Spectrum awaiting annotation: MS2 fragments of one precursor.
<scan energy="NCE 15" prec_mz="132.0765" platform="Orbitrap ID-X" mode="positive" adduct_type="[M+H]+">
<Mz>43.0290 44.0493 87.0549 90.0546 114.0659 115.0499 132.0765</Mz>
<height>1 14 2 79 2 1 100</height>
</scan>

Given [M+H]+, one obtains M = 132.0765 - 1.0073 = 131.0692 Da.
Result: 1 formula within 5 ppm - C4H9N3O2, -1.9 ppm, RDBE 2.
Annotated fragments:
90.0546 C3H8NO2+, loss of CH2N2
44.0493 C2H6N+, loss of C2H4N2O2
Pieces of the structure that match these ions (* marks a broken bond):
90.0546 *N(C)CC(=O)O
The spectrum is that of creatine, C4H9N3O2, SMILES CN(CC(=O)O)C(=N)N.
To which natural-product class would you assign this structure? Amino acids and Peptides / Small peptides
